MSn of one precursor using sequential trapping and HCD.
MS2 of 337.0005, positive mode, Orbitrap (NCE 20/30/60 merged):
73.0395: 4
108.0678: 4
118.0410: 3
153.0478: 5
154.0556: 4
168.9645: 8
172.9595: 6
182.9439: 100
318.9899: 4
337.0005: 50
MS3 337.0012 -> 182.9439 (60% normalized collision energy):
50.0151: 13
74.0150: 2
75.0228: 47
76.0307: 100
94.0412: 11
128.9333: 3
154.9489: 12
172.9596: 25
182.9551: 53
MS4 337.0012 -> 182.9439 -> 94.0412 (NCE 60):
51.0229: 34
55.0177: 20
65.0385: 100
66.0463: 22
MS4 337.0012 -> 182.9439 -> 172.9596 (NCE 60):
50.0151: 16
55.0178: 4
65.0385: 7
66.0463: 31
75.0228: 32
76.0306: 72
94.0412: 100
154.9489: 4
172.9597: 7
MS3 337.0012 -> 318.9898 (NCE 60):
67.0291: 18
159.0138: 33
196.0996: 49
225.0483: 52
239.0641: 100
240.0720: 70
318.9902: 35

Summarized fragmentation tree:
C14H14BrN2OS+ -(C7H10N2S)-> C7H4BrO+
C14H14BrN2OS+ -(H2O)-> C14H12BrN2S+
adduct: [M+H]+
formula: C14H13BrN2OS
smiles: Cc1cc(C)nc(SCC(=O)c2ccc(Br)cc2)n1
